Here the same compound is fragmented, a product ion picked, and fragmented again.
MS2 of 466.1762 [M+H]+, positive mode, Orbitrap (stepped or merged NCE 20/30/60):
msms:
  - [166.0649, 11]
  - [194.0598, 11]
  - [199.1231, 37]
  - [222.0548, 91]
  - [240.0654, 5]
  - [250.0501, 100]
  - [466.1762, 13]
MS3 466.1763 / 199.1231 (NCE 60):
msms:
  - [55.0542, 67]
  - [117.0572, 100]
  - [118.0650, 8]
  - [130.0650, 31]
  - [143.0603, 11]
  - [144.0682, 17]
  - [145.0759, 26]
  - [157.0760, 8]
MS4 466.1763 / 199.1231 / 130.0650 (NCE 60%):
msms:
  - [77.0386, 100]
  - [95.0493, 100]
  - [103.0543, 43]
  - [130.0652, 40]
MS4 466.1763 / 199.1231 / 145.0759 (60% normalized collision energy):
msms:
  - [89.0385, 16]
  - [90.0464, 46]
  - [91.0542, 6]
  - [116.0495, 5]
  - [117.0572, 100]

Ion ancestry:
C28H24N3O4+, minus C15H9NO4 gives C13H15N2+, minus C4H7N gives C9H8N+
C28H24N3O4+, minus C15H9NO4 gives C13H15N2+, minus C4H6 gives C9H9N2+
{"formula": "C28H23N3O4", "smiles": "O=C1Nc2ccccc2C1C1CCN(C(=O)c2cccc(N3C(=O)c4ccccc4C3=O)c2)CC1"}
